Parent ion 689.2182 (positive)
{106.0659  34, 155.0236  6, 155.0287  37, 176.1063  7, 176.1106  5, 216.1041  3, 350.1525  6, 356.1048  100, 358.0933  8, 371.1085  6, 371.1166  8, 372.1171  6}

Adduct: [2M+Na]+
Formula: C16H19N3O3S
Smiles: CS(C)(=O)=NC(=O)c1ccc(NC(=O)C2(C#N)CCCC2)cc1
Instrument: Bruker timsTOF Pro 2
Collision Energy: 60 eV
Ccs: 258.9
